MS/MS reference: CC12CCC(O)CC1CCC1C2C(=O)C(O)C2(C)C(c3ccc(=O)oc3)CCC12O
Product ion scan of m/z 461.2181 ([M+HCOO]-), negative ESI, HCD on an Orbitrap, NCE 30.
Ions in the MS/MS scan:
* 415.2124  599
* 397.2019  68
* 371.2226  61
* 353.2117  41
* 277.1436  63
* 44.9976  999
